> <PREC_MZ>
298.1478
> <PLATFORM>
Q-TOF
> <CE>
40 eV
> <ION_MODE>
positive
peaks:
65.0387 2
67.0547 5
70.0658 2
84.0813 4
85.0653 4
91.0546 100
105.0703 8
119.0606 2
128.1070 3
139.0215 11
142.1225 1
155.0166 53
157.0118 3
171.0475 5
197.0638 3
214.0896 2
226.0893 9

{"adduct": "[M+H]+", "neutral_mass": "297.1399", "precursor_ion": "C15H24NO3S+", "fragments": "226.0893 C11H16NO2S+; 171.0475 C8H11O2S+; 155.0166 C7H7O2S+; 139.0215 C7H7OS+; 91.0546 C7H7+; 85.0653 C5H9O+; 84.0813 C5H10N+; 67.0547 C5H7+", "formula": "C15H23NO3S", "rdbe": "5", "groups": "secondary amine, benzene ring", "smiles": "C1COCCC1NC(C)CS(=O)(=O)c1ccc(C)cc1"}
